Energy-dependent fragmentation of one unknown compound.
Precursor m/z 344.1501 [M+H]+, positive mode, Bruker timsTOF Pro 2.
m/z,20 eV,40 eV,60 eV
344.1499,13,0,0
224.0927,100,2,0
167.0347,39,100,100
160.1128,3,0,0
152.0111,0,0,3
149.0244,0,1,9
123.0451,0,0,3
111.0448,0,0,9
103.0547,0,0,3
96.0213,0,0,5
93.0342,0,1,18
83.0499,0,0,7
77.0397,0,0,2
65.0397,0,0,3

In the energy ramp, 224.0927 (C11H14NO4+) starts as the base peak and 167.0347 (C8H7O4+) ends as it.
Question: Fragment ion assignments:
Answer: 224.0927 C11H14NO4+, 167.0347 C8H7O4+, 93.0342 C6H5O+
Question: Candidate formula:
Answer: C19H21NO5
Question: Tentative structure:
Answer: CCc1oc(C(=O)N2CC(C)OCC2c2ccccc2)cc1C(=O)O
Question: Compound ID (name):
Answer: 2-ethyl-5-(2-methyl-5-phenylmorpholine-4-carbonyl)furan-3-carboxylic acid
